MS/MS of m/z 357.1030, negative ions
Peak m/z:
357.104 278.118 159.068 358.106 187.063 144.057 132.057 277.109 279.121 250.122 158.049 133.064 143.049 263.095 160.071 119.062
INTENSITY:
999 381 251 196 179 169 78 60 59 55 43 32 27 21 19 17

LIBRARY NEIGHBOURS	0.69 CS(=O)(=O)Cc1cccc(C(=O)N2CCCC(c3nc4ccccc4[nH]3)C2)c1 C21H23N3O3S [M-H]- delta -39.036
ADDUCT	[M-H]-
CANDIDATE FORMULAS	C17H18N4O3S (+0.9 ppm), C12H22O12 (-2.4 ppm), C11H20ClF5N2O3 (+5.6 ppm); 103 CHNOPSFCl formulas within 10 ppm
FORMULA	C17H18N4O3S
RDBE	11
SMILES	Cc1[nH]c2ncnc(NC(=O)c3cccc(CS(C)(=O)=O)c3)c2c1C
INSTRUMENT	Bruker timsTOF Pro 2
COLLISION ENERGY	20/40/60 eV combined
CCS	188.0
